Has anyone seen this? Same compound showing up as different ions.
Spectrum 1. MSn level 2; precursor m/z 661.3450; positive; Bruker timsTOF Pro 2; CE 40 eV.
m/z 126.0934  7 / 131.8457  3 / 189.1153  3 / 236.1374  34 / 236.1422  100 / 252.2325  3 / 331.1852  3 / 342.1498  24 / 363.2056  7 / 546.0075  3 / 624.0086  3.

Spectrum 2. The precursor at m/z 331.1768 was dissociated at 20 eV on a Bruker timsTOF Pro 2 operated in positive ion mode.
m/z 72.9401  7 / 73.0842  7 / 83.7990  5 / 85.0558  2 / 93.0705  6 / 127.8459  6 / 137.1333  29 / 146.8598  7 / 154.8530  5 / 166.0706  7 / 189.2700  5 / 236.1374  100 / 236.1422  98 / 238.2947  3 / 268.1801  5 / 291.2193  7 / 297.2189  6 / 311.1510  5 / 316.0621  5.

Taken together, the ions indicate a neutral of 330.1689 from 661.3450 as [2M+H]+, 330.1695 from 331.1768 as [M+H]+.
Formula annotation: C17H22N4O3
Deduced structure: CCc1cc(C(=O)N2CC(OC)CC2COc2cccnc2)[nH]n1
